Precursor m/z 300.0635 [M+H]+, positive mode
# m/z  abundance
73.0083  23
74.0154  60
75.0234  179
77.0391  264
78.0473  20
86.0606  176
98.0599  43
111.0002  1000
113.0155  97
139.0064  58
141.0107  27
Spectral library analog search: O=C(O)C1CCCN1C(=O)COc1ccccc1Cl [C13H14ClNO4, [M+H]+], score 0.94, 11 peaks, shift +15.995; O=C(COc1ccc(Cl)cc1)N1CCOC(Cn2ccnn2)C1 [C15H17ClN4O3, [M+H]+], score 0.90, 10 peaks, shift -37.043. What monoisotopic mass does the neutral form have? 299.0561. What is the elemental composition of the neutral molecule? C13H14ClNO5. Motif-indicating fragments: 77.0391 = phenyl. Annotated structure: c1ccc(OCC(=O)N2CCOCC2C(=O)O)c(Cl)c1. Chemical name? 4-[2-(2-chlorophenoxy)acetyl]morpholine-3-carboxylic acid. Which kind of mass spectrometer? Bruker timsTOF Pro 2. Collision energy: 60 eV. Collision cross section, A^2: 163.5.
